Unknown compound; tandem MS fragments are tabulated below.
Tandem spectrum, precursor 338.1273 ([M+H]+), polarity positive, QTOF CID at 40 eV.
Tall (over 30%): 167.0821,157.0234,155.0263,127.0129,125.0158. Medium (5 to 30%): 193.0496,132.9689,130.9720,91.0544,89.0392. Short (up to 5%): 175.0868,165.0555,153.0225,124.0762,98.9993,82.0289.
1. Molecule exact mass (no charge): 337.1193
2. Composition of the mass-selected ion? C16H21ClN3O3+
3. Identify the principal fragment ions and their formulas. 167.0821 C8H11N2O2+, 155.0263 C8H8ClO+, 125.0158 C7H6Cl+
4. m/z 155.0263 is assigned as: C8H8ClO+
5. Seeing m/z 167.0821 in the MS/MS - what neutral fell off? C8H10ClNO
6. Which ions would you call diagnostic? 125.0158 = chlorobenzyl, 91.0544 = benzyl/tropylium
7. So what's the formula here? C16H20ClN3O3
8. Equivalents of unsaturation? 8
9. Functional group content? methoxy, urea, benzene ring, aryl chloride
10. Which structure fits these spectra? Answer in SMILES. c1cc(Cl)cc(OC)c1CNC(=O)NCc1cc(C(C)C)no1
11. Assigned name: 1-[(4-chloro-2-methoxyphenyl)methyl]-3-{[3-(propan-2-yl)-1,2-oxazol-5-yl]methyl}urea
